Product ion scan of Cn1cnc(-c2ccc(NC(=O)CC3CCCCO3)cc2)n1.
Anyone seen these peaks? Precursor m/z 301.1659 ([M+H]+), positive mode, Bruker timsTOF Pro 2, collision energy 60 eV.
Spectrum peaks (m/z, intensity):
strong (>30%): 92.0497 [C6H6N+] 119.0606 134.0721 145.0407 146.0719 [C8H8N3+] 147.0793 173.0836 [C9H9N4+] 174.0904 [C11H12NO+] 175.0985 [C9H11N4+] 201.0777 [C10H9N4O+]
medium (5-30%): 85.0648 [C5H9O+] 107.0608 117.0449 118.0529 131.0605 132.0685 133.0636 158.0721 [C9H8N3+] 160.0748 [C10H10NO+] 215.0931 [C11H11N4O+]
